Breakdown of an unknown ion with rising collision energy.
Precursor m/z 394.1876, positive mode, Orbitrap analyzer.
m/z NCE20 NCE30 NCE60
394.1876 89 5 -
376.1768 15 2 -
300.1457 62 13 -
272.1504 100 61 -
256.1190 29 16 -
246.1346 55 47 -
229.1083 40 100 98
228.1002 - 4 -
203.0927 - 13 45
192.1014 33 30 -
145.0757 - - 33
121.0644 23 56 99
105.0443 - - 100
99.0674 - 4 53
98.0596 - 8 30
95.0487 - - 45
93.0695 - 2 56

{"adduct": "[M+H]+", "fragments": "376.1768 C21H22N5O2+; 300.1457 C15H18N5O2+; 272.1504 C14H18N5O+; 256.1190 C13H14N5O+; 246.1346 C12H16N5O+; 229.1083 C12H13N4O+; 203.0927 C10H11N4O+; 192.1014 C11H14NO2+", "formula": "C21H23N5O3", "smiles": "CC(Oc1ccccc1)C(=O)NCCn1nc(-c2cccnc2)n(C2CC2)c1=O"}
